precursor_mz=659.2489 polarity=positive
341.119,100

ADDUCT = [2M+Na]+
FORMULA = C13H17F3N4O2
INSTRUMENT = Bruker timsTOF Pro 2
COLLISION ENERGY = 20 eV
CCS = 246.6
